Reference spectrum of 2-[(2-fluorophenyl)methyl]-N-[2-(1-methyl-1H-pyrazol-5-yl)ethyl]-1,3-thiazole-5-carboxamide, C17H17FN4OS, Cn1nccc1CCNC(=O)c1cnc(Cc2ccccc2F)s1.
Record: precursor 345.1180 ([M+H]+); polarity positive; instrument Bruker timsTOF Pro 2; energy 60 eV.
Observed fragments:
HIGH: [109.045 [C7H6F+]]
MID: [109.077 / 192.029 [C10H7FNS+]]
LOW: [82.066 / 83.030 / 83.061 [C4H7N2+] / 98.007]
